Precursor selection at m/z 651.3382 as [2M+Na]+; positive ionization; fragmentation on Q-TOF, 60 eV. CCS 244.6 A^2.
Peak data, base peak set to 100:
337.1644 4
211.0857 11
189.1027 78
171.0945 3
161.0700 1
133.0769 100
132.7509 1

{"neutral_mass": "314.1743", "formula": "C17H22N4O2", "smiles": "CC1CN(Cc2noc(C(C)(C)C)n2)c2ccccc2NC1=O"}
